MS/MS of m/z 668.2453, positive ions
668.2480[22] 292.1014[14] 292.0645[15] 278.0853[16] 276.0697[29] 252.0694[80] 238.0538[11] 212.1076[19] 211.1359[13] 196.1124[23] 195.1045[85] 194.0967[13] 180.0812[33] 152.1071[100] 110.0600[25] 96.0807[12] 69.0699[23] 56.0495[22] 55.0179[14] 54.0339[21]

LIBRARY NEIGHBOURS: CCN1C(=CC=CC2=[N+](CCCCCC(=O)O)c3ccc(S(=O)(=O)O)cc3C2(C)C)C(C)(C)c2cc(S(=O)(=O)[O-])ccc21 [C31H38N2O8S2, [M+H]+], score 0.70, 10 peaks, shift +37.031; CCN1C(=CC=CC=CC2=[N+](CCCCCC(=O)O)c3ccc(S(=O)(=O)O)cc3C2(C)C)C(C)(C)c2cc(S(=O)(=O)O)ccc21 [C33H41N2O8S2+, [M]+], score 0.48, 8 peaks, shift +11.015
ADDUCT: [M]+
FORMULA: C34H42N3O7S2+
GROUPS: amide, aniline nitrogen, sulfonic acid, benzene ring, alkyne
NAME: Cy3-YNE
SMILES: C1(=CC=CC2=[N+](CCCCCC(=O)NCC#C)c3ccc(S(=O)(=O)O)cc3C2(C)C)N(CC)c2ccc(S(=O)(=O)O)cc2C1(C)C
INSTRUMENT: Orbitrap ID-X
COLLISION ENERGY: stepped or merged NCE 20/45/60
